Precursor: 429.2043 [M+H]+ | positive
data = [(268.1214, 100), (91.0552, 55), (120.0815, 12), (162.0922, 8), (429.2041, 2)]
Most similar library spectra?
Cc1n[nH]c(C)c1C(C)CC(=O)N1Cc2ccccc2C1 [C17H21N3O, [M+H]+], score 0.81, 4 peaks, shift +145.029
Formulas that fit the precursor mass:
C13H27ClF2N10O2 (-1.1 ppm), C24H24N6O2 (+2.2 ppm), C19H30FN4O4P (-4.3 ppm), C29H26F2O (+4.3 ppm), C15H31F2N6O2PS (+8.3 ppm); 134 CHNOPSFCl formulas within 10 ppm
Molecular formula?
C24H24N6O2
Translate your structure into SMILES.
CC(=O)Nc1cccc(C(C)N(Cc2ccccc2)C(=O)c2nc3nccc(C)n3n2)c1
Which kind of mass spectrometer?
Bruker timsTOF Pro 2
Collision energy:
20/40/60 eV combined
CCS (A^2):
193.1
